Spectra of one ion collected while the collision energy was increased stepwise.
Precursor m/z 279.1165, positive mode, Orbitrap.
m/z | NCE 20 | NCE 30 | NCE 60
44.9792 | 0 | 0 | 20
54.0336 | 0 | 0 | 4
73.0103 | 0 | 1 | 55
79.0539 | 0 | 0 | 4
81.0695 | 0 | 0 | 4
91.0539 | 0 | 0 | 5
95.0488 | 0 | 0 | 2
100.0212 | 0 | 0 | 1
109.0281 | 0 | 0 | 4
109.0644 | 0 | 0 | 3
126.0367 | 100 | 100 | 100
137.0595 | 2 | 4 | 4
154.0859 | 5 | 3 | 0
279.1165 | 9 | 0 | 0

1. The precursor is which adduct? [M+H]+
2. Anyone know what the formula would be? C14H18N2O2S
3. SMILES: Cc1csc(C(C)NC(=O)c2occc2C(C)C)n1
